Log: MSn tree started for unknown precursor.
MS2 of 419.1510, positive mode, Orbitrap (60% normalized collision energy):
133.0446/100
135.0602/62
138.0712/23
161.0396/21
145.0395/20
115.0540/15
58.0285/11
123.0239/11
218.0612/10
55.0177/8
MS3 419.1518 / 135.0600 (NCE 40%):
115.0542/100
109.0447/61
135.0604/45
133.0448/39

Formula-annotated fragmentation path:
C23H20FN4O3+, minus C14H12N4O3 gives C9H8F+
adduct	[M+H]+
formula	C23H19FN4O3
smiles	C#CCNC(=O)c1cccc(-c2noc(C3CC(=O)N(C)C3c3ccc(F)cc3)n2)c1
